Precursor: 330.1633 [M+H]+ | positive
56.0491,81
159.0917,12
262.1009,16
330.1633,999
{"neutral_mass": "329.1562", "candidate_formulas": "C18H23N3OS (-0.5 ppm), C10H25ClFN7S (-1.4 ppm), C10H27N5O3S2 (+1.5 ppm), C13H18F3N7 (-4.7 ppm); 18 CHNOPSFCl formulas within 5 ppm", "formula": "C18H23N3OS", "smiles": "Cc1nc2ccccc2n1C1CN(C(=O)CSC2CCCC2)C1", "instrument": "Orbitrap ID-X", "collision_energy": "NCE 20"}
